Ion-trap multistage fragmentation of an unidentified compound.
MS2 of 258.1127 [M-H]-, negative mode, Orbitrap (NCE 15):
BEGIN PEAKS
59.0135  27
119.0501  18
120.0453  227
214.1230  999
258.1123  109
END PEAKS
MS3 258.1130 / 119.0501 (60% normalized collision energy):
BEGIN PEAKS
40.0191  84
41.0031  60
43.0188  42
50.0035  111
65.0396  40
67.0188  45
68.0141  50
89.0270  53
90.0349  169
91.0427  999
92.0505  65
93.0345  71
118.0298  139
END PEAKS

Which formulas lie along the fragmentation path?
C15H16NO3-, minus C7H9NO2 gives C8H7O-
- Elemental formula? C15H17NO3
- Identify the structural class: Organic acids and derivatives > Carboxylic acids and derivatives > Amino acids, peptides, and analogues
- 2D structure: CC=CC=CC(CC(=O)O)Nc1ccc(C=O)cc1
